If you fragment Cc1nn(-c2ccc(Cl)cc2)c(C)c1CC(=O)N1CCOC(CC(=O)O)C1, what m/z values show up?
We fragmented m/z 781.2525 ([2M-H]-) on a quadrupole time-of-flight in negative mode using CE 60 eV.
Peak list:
144.067/100
219.069/56
390.122/44
306.101/6
176.023/4
176.028/3
Ion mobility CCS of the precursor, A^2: 267.6
